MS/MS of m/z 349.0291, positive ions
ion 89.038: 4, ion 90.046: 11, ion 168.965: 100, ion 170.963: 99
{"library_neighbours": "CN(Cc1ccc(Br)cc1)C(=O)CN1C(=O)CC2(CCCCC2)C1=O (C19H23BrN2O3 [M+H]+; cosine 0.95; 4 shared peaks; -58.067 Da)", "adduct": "[M+H]+", "formula": "C14H13BrN4O2", "fragments": "168.965 C7H6Br+, 90.046 C7H6+, 89.038 C7H5+", "smiles": "Cn1c(=O)c2c(ncn2Cc2ccccc2Br)n(C)c1=O", "instrument": "Bruker timsTOF Pro 2", "collision_energy": "40 eV", "ccs": "167.5"}
